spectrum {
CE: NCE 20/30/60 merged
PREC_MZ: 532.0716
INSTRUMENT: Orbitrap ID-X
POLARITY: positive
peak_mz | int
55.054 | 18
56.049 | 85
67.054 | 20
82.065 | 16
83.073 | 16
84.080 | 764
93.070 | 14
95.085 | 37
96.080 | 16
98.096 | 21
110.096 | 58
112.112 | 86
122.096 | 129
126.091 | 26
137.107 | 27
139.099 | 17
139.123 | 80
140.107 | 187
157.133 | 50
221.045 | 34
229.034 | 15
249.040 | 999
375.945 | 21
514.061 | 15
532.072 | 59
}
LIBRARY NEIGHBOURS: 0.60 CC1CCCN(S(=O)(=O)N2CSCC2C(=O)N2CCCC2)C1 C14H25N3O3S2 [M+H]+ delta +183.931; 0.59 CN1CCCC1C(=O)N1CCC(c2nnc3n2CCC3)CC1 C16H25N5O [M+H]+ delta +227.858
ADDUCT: [M+H]+
FORMULA: C21H21F3IN3O2
DIAGNOSTIC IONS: 84.080 = tetrahydropyridinium (piperidine type)
GROUPS: amide; alcohol; secondary amine; aniline nitrogen; benzene ring; piperidine; aryl fluoride
SMILES: O=C(c1ccc(F)c(F)c1Nc1ccc(I)cc1F)N1CC(O)(C2CCCCN2)C1
NAME: Cobimetinib
